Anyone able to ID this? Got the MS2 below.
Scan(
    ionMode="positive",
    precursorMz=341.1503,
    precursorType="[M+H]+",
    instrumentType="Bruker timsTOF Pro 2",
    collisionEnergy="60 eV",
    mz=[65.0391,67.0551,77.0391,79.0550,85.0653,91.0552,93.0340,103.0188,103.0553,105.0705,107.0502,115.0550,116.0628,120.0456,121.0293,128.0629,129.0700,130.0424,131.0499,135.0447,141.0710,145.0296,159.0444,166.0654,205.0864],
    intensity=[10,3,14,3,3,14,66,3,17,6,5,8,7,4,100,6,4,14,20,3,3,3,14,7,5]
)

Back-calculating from [M+H]+, 341.1503 - 1.0073 yields a neutral mass of 340.1430 Da.
Formula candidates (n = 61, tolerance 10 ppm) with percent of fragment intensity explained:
C12H20N8O2S +0.1 ppm, 100%
C16H21FN2O5 -1.3 ppm, 98%
C19H20N2O4 +2.1 ppm, 100%
C14H21ClN6O2 +4.6 ppm, 98%
C13H21N6O3P +5.1 ppm, 98%
Equal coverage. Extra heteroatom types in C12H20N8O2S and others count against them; C19H20N2O4 stands (+2.1 ppm, RDBE 11).
The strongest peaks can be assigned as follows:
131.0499 C9H7O+, loss of C10H14N2O3
121.0293 C7H5O2+, loss of C12H16N2O2
103.0553 C8H7+, loss of C11H14N2O4
93.0340 C6H5O+, loss of C13H16N2O3
91.0552 C7H7+, loss of C12H14N2O4
The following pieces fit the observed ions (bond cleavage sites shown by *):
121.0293 *Oc1cccc(C(*)=O)c1
93.0340 *Oc1cccc(*)c1
Confirmed: NC(=O)c1cccc(NC(=O)c2cccc(OCC3CCCO3)c2)c1 (C19H20N2O4).
